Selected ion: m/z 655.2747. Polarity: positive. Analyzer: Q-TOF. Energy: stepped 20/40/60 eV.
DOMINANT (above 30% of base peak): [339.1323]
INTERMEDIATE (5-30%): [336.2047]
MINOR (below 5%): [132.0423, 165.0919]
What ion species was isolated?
[2M+Na]+
Based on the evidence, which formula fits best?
C17H20N2O4
Structure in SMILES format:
COc1ccc(OC)c(C(C)NC(=O)c2cc(C3CC3)on2)c1
